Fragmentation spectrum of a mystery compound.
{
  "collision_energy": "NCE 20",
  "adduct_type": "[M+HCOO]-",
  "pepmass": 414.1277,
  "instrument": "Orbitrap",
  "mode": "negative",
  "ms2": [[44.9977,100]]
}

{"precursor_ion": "C18H19F3N3O5-", "formula": "C17H18F3N3O3", "smiles": "CC1(C)C(=O)N(c2ccc(C#N)c(C(F)(F)F)c2)C(=O)N1CCCCO"}
